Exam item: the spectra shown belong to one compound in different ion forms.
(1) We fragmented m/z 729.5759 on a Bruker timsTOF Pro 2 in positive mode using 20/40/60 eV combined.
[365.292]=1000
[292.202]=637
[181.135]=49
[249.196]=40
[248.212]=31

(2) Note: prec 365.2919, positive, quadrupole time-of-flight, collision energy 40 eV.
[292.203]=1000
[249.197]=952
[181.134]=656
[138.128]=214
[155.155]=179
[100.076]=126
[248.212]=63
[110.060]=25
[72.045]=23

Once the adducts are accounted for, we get 364.2843 from 729.5759 as [2M+H]+; 364.2846 from 365.2919 as [M+H]+.
Question: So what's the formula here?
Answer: C20H36N4O2
Question: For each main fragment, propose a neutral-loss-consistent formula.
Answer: from the [M+H]+ precursor, 292.203 C16H26N3O2+, 249.197 C15H25N2O+, 181.134 C10H17N2O+, 155.155 C9H19N2+, 138.128 C9H16N+
Question: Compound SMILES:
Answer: CCN(CC)C(=O)N1CCC(C(=O)N2CCC3(CCNCC3)CC2)CC1
